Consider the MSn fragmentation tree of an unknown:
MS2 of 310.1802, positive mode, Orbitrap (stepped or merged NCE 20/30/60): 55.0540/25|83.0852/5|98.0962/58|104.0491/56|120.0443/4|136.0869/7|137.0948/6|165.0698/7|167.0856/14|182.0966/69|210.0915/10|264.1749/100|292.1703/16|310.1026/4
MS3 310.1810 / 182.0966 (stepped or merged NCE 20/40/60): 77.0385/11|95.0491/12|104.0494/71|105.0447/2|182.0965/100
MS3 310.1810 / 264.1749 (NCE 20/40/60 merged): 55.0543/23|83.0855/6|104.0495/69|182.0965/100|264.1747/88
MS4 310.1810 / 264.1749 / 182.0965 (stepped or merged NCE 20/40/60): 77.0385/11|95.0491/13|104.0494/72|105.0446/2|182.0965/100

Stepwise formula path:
C20H24NO2+, minus C7H12O2 gives C13H12N+
C20H24NO2+, minus CH2O2 gives C19H22N+, minus C6H10 gives C13H12N+
adduct	[M+H]+
formula	C20H23NO2
smiles	O=C(NC1CCCCC1)C(O)(c1ccccc1)c1ccccc1
name	Benzenamine, N-cyclohexyl-alpha-hydroxy-alpha-phenyl-
